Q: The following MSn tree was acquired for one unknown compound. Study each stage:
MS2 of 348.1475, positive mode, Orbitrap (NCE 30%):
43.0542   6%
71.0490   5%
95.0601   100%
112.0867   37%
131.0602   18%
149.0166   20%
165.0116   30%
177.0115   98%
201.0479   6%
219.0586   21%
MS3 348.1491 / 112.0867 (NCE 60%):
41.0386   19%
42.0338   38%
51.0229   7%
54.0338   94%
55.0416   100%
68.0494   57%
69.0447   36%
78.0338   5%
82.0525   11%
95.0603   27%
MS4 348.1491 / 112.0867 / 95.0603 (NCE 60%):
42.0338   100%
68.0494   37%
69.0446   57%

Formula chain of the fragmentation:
C16H22N5O2S+, minus C11H12N2O2S gives C5H10N3+, minus H3N gives C5H7N2+
adduct: [M+H]+
formula: C16H21N5O2S
smiles: CCCCNc1cc(C#N)ccc1S(=O)(=O)NCCc1cn[nH]c1
